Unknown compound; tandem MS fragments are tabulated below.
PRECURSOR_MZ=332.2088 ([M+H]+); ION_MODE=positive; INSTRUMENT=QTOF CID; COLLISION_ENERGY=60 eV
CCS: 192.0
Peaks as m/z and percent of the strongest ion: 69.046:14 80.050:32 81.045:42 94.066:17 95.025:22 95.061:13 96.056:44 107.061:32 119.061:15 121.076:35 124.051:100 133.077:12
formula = C17H25N5O2
rdbe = 8
smiles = c1nn(C(C)C)cc1C1CN(c2cncc(OCC)n2)CC1CO
name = [(3S,4R)-1-(6-ethoxypyrazin-2-yl)-4-[1-(propan-2-yl)-1H-pyrazol-4-yl]pyrrolidin-3-yl]methanol
